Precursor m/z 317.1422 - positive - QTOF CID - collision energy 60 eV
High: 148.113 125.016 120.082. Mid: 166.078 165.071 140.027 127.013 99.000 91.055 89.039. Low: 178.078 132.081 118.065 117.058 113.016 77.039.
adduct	[M+H]+
formula	C18H21ClN2O
smiles	CCN(C)C(C(=O)NCc1ccc(Cl)cc1)c1ccccc1
name	N-[(4-chlorophenyl)methyl]-2-[ethyl(methyl)amino]-2-phenylacetamide
